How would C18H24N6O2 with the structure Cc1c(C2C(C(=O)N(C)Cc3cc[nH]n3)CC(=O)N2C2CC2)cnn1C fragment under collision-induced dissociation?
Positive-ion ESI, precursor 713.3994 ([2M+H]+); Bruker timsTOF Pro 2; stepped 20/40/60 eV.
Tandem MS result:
81.0451:5[C4H5N2+] 112.0875:21[C5H10N3+] 150.0554:37[C8H8NO2+] 161.0697:2[C9H9N2O+] 164.1186:24[C9H14N3+] 218.1301:15[C12H16N3O+] 220.1087:4[C11H14N3O2+] 246.1242:100[C13H16N3O2+] 261.1353:44[C13H17N4O2+] 300.1464:10[C15H18N5O2+] 357.2036:96[C18H25N6O2+]
Ion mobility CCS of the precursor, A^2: 266.9
